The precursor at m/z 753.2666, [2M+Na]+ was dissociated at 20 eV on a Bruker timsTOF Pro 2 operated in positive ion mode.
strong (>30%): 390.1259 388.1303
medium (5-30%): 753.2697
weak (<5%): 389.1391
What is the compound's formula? C19H24ClNO4
